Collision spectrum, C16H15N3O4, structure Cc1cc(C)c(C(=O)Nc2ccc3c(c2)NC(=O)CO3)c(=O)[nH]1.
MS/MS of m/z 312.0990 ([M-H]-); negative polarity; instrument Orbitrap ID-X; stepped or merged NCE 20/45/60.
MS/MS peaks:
# m/z|intensidad|asignación
121.040|0.68|C6H5N2O-
122.060|0.17|C7H8NO-
148.040|0.12|C8H6NO2-
161.035|0.05|C8H5N2O2-
163.050|0.22|C8H7N2O2-
189.030|0.10|C9H5N2O3-
270.087|0.05|C14H12N3O3-
312.100|1.00|
